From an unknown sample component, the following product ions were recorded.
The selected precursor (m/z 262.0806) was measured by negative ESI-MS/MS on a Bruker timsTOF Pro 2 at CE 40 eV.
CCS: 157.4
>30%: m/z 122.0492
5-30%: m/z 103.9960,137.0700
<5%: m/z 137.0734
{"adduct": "[M-H]-", "formula": "C10H12F3N3O2", "name": "1-(2-methoxy-5-methylpyridin-3-yl)-3-(2,2,2-trifluoroethyl)urea", "smiles": "COc1ncc(C)cc1NC(=O)NCC(F)(F)F"}
